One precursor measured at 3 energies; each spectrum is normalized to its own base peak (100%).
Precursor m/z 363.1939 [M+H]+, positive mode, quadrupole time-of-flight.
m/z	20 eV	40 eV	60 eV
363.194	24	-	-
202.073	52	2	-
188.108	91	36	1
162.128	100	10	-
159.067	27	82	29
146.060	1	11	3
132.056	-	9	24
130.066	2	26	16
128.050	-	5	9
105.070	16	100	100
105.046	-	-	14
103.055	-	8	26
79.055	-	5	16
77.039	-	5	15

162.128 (C11H16N+) rules the low-energy spectrum, and 105.070 (C8H9+) rules the high-energy one.
Question: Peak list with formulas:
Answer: 202.073 C9H8N5O+; 188.108 C12H14NO+; 162.128 C11H16N+; 159.067 C8H7N4+; 146.060 C9H8NO+; 130.066 C9H8N+; 105.070 C8H9+; 105.046 C6H5N2+
Question: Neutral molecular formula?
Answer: C20H22N6O
Question: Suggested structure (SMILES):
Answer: C=CCN(CCc1ccccc1)C(=O)NCc1cccnc1-n1cncn1
Question: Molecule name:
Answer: 3-(2-phenylethyl)-3-(prop-2-en-1-yl)-1-{[2-(1H-1,2,4-triazol-1-yl)pyridin-3-yl]methyl}urea
